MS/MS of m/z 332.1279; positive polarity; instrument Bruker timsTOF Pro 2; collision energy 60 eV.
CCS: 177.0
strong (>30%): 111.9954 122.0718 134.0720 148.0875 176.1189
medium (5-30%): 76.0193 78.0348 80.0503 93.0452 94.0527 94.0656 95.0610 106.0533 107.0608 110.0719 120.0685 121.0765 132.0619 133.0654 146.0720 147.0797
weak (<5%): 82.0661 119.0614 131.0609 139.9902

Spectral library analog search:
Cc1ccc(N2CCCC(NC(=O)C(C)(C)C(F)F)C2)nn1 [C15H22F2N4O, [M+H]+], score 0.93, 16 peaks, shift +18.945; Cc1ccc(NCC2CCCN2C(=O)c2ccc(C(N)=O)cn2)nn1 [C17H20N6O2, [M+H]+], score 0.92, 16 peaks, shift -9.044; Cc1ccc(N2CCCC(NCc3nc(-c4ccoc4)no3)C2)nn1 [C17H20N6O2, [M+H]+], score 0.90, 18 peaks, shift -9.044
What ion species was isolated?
[M+H]+
Based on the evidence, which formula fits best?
C16H18ClN5O
Report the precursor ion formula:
C16H19ClN5O+
Assign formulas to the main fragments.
176.1189 C10H14N3+; 148.0875 C8H10N3+; 134.0720 C7H8N3+; 122.0718 C6H8N3+; 111.9954 C5H3ClN+
Functional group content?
amide; pyridine; piperidine; aryl chloride
Structure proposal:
Cc1ccc(N2CCCC(NC(=O)c3ccc(Cl)cn3)C2)nn1
